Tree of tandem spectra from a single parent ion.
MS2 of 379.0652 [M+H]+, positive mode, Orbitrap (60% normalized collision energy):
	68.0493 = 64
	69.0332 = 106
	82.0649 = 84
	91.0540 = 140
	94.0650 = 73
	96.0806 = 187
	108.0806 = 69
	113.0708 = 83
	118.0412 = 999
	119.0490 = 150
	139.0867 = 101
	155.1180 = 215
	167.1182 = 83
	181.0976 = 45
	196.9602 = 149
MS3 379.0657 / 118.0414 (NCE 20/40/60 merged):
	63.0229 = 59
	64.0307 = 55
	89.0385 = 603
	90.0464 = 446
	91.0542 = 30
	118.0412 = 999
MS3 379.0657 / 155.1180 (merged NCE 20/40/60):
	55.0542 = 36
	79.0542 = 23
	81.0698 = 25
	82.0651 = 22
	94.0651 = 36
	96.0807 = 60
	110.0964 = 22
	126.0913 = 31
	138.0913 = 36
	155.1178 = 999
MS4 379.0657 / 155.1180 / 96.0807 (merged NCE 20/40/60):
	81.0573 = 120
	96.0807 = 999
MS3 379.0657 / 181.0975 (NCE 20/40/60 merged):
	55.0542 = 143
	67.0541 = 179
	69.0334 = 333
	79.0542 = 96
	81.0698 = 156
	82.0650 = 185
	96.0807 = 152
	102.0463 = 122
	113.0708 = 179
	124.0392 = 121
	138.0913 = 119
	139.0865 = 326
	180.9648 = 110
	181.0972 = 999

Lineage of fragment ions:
C17H20BrN2O3+, minus C9H14BrN2O2 gives C8H6O+
C17H20BrN2O3+, minus C9H5BrO2 gives C8H15N2O+, minus C2H5NO gives C6H10N+
C17H20BrN2O3+, minus C8H7BrO gives C9H13N2O2+
Q: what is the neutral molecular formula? C17H19BrN2O3. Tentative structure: O=C1CC2(CCN(C(=O)C3COc4ccc(Br)cc43)CC2)CN1.
